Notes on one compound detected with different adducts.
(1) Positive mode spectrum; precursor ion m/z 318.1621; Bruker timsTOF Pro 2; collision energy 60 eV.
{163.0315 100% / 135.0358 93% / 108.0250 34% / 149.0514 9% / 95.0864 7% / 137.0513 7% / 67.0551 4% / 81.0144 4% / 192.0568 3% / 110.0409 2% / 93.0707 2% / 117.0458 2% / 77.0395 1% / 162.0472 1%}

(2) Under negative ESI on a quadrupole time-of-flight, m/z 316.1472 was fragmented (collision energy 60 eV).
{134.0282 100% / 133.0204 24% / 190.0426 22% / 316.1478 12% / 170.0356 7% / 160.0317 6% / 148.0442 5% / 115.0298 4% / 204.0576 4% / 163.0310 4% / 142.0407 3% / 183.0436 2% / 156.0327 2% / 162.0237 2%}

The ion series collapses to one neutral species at 317.1548 from 318.1621 as [M+H]+, 317.1545 from 316.1472 as [M-H]-.
- Provide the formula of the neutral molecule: C17H20FN3O2
- Product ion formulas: from the [M-H]- precursor, 190.0426 C9H5FN3O-, 170.0356 C9H4N3O-, 160.0317 C8H3FN3-, 134.0282 C7H3FN2-, 133.0204 C7H2FN2-
- Predicted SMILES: O=C(c1cc2[nH]cnc2cc1F)N1CCOC2(CCCCC2)C1
